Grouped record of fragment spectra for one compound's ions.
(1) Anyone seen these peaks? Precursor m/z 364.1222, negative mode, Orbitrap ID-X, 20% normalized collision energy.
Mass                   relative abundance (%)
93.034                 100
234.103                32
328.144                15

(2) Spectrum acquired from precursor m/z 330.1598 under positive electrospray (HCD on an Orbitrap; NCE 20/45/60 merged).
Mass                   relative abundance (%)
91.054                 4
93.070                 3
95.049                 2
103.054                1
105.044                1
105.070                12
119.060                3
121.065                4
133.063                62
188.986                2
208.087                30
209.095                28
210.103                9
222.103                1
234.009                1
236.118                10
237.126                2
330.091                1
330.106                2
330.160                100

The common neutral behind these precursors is 329.1528 from 364.1222 as [M+Cl]-; 329.1525 from 330.1598 as [M+H]+.
Identify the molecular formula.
C21H19N3O
What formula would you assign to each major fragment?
from the [M+H]+ precursor, 236.118 C15H14N3+, 209.095 C13H11N3+, 208.087 C13H10N3+, 133.063 C7H7N3+, 105.070 C8H9+
SMILES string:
c1cccc(Nc2nc3ccccc3n2CCOc2ccccc2)c1
